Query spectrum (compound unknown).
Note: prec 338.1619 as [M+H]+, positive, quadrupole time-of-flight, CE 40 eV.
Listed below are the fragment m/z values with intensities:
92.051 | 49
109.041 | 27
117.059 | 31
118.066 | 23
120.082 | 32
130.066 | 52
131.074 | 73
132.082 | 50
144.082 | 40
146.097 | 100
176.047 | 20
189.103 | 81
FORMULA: C18H19N5O2
SMILES: Cn1ccc(-c2cc(C(=O)N3CCC(c4cccnc4)CC3)no2)n1
